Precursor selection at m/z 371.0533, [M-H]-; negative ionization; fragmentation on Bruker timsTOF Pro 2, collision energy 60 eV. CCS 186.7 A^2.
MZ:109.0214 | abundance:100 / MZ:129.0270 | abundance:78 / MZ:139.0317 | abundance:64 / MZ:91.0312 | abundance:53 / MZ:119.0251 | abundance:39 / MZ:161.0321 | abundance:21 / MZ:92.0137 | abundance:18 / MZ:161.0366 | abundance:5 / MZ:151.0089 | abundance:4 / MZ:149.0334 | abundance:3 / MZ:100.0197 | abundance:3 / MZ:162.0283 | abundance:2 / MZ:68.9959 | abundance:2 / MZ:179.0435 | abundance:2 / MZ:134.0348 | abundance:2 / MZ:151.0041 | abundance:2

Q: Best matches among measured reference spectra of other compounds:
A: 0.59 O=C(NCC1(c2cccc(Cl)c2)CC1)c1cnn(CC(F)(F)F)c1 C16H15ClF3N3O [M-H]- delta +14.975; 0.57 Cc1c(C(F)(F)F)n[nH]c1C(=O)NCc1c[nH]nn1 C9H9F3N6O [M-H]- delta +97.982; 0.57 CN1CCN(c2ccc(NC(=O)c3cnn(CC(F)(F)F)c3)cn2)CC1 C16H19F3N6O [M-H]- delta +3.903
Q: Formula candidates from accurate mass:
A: C15H12ClF3N4O2 (+1.3 ppm), C17H13ClN4O4 (-5.3 ppm), C14H14ClFN4O5 (-8.3 ppm); 175 CHNOPSFCl formulas within 10 ppm
Q: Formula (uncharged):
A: C15H12ClF3N4O2
Q: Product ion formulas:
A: 161.0321 C6H4F3N2-; 129.0270 C5H3F2N2-; 92.0137 C5H2NO-
Q: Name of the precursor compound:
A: 2-(1-{[5-(3-chlorophenyl)-1,3,4-oxadiazol-2-yl]methyl}-3-(trifluoromethyl)-1H-pyrazol-4-yl)ethan-1-ol
Q: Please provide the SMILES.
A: OCCc1cn(Cc2nnc(-c3cccc(Cl)c3)o2)nc1C(F)(F)F
